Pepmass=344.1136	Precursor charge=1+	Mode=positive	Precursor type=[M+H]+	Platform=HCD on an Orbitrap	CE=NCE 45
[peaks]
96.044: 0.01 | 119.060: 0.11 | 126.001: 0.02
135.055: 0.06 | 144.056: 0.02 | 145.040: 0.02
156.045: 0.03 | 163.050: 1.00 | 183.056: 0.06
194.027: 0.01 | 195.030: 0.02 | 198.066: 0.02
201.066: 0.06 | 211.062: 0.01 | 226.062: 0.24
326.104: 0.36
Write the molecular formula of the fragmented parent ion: C19H14N5O2+. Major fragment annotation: 326.104 C19H12N5O+; 226.062 C12H8N3O2+; 183.056 C11H7N2O+; 119.060 C7H7N2+. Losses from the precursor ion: H2O (water) to 326.104. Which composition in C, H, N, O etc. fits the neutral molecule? C19H13N5O2. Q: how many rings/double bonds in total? 16. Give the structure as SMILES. c1ccn2ccnc2c1C(=O)Nc1ccc2nc(-c3ccco3)[nH]c2c1.
